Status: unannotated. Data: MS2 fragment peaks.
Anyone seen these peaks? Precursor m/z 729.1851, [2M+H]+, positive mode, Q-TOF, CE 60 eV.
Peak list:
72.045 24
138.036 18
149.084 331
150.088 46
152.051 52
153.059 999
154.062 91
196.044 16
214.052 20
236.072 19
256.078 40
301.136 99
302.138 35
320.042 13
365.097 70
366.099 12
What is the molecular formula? C17H17FN2O4S
Which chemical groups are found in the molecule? amide, aniline nitrogen, sulfonamide, benzene ring, aryl fluoride
Identify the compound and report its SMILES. O=S(=O)(c1cccc(C(=O)N(C)C)c1)N1CCOc2cccc(F)c21
